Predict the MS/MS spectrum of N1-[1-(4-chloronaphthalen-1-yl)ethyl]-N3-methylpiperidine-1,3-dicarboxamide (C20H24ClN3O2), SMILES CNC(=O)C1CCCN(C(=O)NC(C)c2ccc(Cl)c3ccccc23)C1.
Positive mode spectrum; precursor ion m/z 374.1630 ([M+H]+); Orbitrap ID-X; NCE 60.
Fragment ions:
{"MZ": [58.0287,84.0807,110.0600,112.0756,141.1021,152.0620,153.0698,154.0776,169.0971,189.0465], "ab": [32,375,30,92,128,38,343,999,85,244]}
